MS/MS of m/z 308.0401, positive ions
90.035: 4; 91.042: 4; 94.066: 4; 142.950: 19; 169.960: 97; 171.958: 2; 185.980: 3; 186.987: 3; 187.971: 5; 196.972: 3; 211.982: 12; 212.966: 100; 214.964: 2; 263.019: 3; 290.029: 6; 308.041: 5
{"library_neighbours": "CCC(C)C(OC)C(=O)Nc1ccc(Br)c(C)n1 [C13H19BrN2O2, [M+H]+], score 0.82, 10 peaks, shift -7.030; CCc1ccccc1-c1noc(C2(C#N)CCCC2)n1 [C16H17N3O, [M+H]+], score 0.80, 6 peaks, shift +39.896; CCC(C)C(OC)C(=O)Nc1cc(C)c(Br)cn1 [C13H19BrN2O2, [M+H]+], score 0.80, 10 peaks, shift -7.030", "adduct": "[M+H]+", "formula": "C13H14BrN3O", "fragments": "290.029 C13H13BrN3+, 263.019 C12H12BrN2+, 212.966 C7H6BrN2O+, 196.972 C7H6BrN2+, 169.960 C6H5BrN+, 94.066 C6H8N+, 91.042 C6H5N+, 90.035 C6H4N+", "smiles": "Brc1ccc(NC(=O)C2(C#N)CCCC2)nc1C", "name": "N-(5-bromo-6-methylpyridin-2-yl)-1-cyanocyclopentane-1-carboxamide", "instrument": "Bruker timsTOF Pro 2", "collision_energy": "40 eV", "ccs": "165.5"}
